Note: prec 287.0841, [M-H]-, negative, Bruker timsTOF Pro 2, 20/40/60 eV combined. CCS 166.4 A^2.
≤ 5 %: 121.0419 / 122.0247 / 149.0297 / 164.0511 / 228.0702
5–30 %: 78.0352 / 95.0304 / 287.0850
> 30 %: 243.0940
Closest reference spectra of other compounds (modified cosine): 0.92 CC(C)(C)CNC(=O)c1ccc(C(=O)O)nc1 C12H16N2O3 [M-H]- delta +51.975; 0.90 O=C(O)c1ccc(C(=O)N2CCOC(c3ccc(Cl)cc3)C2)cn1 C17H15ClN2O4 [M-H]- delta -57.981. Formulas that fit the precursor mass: C15H13FN2O3 (+1.2 ppm), C11H12N8S (+2.8 ppm), C10H13F5N2O2 (+5.8 ppm), C8H16N8S2 (-8.9 ppm); 48 CHNOPSFCl formulas within 10 ppm. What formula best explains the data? C15H13FN2O3. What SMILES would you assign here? CC(NC(=O)c1ccnc(C(=O)O)c1)c1ccc(F)cc1. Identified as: 4-{[1-(4-fluorophenyl)ethyl]carbamoyl}pyridine-2-carboxylic acid.
